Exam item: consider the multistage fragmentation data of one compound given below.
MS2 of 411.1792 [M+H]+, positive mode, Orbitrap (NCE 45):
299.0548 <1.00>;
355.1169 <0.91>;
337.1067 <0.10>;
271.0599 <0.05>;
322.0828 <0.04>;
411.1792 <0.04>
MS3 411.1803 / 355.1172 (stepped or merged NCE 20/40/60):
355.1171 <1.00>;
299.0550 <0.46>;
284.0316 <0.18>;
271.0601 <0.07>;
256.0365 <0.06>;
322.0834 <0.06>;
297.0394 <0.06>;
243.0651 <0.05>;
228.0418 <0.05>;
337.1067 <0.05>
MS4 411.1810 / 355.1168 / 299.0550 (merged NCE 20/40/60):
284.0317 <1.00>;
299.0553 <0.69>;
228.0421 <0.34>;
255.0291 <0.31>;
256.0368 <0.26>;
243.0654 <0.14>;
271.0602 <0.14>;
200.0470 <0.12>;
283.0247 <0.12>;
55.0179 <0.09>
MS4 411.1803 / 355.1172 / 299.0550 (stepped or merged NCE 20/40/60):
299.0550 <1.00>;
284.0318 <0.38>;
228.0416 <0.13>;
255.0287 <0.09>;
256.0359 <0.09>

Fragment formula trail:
C24H27O6+, minus C4H8 gives C20H19O6+, minus C4H8 gives C16H11O6+
C24H27O6+, minus C4H8 gives C20H19O6+, minus C4H8 gives C16H11O6+
So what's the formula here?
C24H26O6
Can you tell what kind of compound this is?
Organoheterocyclic compounds / Benzopyrans
Proposed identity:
3-isomangostin
2D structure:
COc1c(O)cc2oc3cc4c(c(O)c3c(=O)c2c1CC=C(C)C)CCC(C)(C)O4
Which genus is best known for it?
Garcinia
